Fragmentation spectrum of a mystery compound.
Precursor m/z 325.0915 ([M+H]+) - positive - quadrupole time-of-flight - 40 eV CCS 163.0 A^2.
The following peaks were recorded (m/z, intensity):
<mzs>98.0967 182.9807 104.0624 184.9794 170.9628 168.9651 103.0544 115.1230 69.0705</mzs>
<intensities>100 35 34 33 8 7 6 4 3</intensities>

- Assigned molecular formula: C15H21BrN2O
- Which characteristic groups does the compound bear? amide, primary amine, benzene ring, piperidine, aryl bromide
- What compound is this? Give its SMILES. CC1CC(N)CCN1C(=O)CCc1ccccc1Br
- Exam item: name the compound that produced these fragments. 1-(4-amino-2-methylpiperidin-1-yl)-3-(2-bromophenyl)propan-1-one
